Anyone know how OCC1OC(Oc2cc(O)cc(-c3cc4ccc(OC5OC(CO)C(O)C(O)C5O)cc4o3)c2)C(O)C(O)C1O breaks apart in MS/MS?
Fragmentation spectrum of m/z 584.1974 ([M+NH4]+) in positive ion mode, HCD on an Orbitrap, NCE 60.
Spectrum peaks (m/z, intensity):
strong (>30%): 215.071 [C13H11O3+] 243.066 [C14H11O4+]
medium (5-30%): 85.028 [C4H5O2+] 133.028 [C8H5O2+] 134.036 [C8H6O2+] 149.023 [C8H5O3+] 197.060 [C13H9O2+]
weak (<5%): 69.033 [C4H5O+] 97.028 [C5H5O2+] 169.065 187.076
